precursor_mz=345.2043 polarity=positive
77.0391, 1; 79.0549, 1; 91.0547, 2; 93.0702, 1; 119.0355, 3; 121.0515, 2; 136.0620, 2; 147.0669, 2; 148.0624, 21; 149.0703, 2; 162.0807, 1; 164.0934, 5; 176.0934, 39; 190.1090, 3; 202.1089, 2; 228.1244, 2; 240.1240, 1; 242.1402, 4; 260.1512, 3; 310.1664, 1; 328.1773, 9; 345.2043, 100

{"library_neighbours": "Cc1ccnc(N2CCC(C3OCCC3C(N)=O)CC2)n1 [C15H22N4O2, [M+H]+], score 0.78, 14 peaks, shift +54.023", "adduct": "[M+H]+", "neutral_mass": "344.1961", "formula": "C17H24N6O2", "fragments": "328.1773 C17H22N5O2+; 242.1402 C13H16N5+; 176.0934 C8H10N5+; 164.0934 C7H10N5+; 148.0624 C6H6N5+", "neutral_losses": "H3N (ammonia) to 328.1773", "groups": "amide, piperidine, imidazole, pyrimidine", "smiles": "CCn1cnc2c(N3CCC(C4OCCC4C(N)=O)CC3)ncnc21", "name": "(2R,3S)-2-[1-(9-ethyl-9H-purin-6-yl)piperidin-4-yl]oxolane-3-carboxamide", "instrument": "Bruker timsTOF Pro 2", "collision_energy": "20/40/60 eV combined", "ccs": "178.3"}
